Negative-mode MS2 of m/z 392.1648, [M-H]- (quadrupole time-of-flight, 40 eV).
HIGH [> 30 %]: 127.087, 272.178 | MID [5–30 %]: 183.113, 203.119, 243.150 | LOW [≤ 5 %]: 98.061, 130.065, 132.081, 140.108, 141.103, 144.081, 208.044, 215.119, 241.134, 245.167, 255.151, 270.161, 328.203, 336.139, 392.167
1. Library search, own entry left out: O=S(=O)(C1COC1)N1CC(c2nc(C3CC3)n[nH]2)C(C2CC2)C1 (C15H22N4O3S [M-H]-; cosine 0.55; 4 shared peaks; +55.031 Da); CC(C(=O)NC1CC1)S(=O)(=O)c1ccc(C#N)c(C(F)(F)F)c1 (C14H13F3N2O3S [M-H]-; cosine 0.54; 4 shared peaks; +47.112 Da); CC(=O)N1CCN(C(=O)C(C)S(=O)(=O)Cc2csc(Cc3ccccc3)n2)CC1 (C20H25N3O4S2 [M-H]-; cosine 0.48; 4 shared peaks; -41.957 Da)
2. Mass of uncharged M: 393.1722
3. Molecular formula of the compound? C19H27N3O4S
4. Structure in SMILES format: CCC(=O)N1CCCC(C(=O)N2CCc3c(cccc3S(=O)(=O)NC)C2)C1
